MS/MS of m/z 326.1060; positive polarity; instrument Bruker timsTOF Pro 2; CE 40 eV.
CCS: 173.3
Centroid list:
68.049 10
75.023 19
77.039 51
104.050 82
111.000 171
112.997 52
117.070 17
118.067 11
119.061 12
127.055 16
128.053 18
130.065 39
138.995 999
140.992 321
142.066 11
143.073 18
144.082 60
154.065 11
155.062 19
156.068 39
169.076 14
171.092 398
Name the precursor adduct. [M+H]+
Give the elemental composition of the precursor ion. C18H17ClN3O+
Elemental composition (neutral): C18H16ClN3O
Present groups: amide; benzene ring; pyrazole; aryl chloride
Compound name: 2-chloro-N-[2-(1-phenyl-1H-pyrazol-4-yl)ethyl]benzamide
What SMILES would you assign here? O=C(NCCc1cnn(-c2ccccc2)c1)c1ccccc1Cl
